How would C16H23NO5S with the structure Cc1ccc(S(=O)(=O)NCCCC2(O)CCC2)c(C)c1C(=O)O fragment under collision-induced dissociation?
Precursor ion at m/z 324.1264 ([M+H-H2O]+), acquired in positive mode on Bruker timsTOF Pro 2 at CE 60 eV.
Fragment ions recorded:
<Mz>65.0391 67.0540 77.0388 79.0541 82.0653 91.0546 93.0699 95.0857 103.0545 110.0970 121.0653 131.0501</Mz>
<rel>6 17 100 10 29 58 31 6 26 6 8 32</rel>
